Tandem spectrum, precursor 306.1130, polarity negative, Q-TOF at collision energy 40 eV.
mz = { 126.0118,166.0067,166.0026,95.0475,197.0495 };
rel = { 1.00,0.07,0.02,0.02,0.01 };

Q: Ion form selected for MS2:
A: [M-H]-
Q: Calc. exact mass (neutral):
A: 307.1200
Q: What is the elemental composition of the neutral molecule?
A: C14H18ClN5O
Q: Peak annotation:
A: 166.0067 C8H5ClNO-; 126.0118 C6H5ClN-
Q: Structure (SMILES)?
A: Cc1nnc(CN(C)CC(=O)Nc2ccc(Cl)cc2)n1C
Q: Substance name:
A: N-(4-chlorophenyl)-2-{[(4,5-dimethyl-4H-1,2,4-triazol-3-yl)methyl](methyl)amino}acetamide
